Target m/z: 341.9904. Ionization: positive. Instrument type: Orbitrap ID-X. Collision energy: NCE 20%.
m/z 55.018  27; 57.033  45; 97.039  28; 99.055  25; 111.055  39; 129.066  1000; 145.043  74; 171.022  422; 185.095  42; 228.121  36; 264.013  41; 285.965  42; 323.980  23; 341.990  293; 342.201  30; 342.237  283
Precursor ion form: [M+H]+
What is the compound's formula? C12H12BrN3O2S
Fragmentation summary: 285.965 C9H9BrN3OS+, 171.022 C6H7N2O2S+, 145.043 C5H9N2OS+
From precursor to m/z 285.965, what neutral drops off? C3H4O
Q: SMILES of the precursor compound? CCc1nnc(SCC(=O)Nc2cccc(Br)c2)o1
